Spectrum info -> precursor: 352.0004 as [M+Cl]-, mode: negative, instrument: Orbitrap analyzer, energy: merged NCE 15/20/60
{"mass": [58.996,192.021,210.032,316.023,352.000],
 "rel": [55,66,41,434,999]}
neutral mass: 317.0311
formula: C13H16ClNO2S2
fragments: 316.023 C13H15ClNO2S2-, 210.032 C10H9ClNO2-, 58.996 C2H3S-
smiles: C1SCCSCC1(O)CNC(=O)c1cccc(Cl)c1
